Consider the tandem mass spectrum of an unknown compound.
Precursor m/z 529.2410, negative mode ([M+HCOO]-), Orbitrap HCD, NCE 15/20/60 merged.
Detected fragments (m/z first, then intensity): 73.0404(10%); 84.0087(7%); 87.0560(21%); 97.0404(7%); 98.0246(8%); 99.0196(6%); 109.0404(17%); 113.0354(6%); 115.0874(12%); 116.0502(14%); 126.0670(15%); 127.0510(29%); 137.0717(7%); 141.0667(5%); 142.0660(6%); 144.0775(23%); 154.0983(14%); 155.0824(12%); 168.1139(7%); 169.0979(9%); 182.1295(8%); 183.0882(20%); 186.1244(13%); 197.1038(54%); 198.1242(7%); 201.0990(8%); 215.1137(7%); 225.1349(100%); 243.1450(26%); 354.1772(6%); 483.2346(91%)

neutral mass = 484.2434
neutral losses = CH2O2 (formic acid from the adduct) to 483.2346
formula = C24H32N6O5
rdbe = 12
smiles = CC1NC(=O)CNC(=O)C(C(C)C)NC(=O)C(C)NC(=O)C(Cc2c[nH]c3ccccc23)NC1=O
